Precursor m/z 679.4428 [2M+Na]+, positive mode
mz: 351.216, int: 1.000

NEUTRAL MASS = 328.2263
FORMULA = C19H28N4O
FRAGMENTS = 351.216 C19H28N4NaO+
INSTRUMENT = Bruker timsTOF Pro 2
COLLISION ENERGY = 20 eV
CCS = 261.0
